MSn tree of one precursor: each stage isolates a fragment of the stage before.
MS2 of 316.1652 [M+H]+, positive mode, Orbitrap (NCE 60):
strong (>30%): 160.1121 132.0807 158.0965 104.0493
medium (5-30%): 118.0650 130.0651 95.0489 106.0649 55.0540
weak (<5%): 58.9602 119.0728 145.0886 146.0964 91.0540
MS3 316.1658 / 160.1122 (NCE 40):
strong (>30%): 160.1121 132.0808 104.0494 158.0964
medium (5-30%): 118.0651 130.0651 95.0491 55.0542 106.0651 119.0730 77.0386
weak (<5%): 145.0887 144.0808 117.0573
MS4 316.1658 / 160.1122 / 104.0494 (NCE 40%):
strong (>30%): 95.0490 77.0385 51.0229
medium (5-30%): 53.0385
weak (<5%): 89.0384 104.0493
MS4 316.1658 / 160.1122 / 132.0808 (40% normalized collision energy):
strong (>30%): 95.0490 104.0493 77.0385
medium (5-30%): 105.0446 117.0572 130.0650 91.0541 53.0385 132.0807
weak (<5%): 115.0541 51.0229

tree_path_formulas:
C17H22N3O3+, minus C6H8N2O3 gives C11H14N+, minus C4H8 gives C7H6N+
C17H22N3O3+, minus C6H8N2O3 gives C11H14N+, minus C2H4 gives C9H10N+
FORMULA: C17H21N3O3
SMILES: CN(Cc1nc(C(=O)O)co1)C1CCCN(c2ccccc2)C1
